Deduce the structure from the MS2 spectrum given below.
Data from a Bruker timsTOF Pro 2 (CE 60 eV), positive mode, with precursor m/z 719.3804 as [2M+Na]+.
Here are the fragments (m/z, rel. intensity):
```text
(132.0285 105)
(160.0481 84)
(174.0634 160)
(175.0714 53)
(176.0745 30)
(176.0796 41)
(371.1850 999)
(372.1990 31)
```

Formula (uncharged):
C21H24N4O
State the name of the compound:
N-[(3,5-dimethylphenyl)(pyridin-3-yl)methyl]-N-ethyl-1-methyl-1H-imidazole-4-carboxamide
Top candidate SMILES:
CCN(C(=O)c1cn(C)cn1)C(c1cccnc1)c1cc(C)cc(C)c1
